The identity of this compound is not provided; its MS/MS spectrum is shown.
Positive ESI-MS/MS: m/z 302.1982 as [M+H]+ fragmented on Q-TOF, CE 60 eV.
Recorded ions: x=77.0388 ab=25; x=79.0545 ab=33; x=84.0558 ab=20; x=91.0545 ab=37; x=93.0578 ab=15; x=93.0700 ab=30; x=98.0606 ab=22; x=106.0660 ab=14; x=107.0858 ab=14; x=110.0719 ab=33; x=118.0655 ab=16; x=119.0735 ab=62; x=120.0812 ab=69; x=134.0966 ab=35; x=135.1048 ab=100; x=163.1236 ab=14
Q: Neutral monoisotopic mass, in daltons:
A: 301.1903
Q: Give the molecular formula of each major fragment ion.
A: 135.1048 C9H13N+; 134.0966 C9H12N+; 120.0812 C8H10N+; 119.0735 C8H9N+; 110.0719 C5H8N3+; 98.0606 C5H8NO+; 91.0545 C7H7+; 77.0388 C6H5+
Q: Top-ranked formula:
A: C16H23N5O
Q: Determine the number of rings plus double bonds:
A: 8
Q: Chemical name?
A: 2-(4-methyl-4H-1,2,4-triazol-3-yl)-4-{[6-(propan-2-yl)pyridin-2-yl]methyl}morpholine
Q: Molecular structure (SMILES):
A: CC(C)c1cccc(CN2CCOC(c3nncn3C)C2)n1
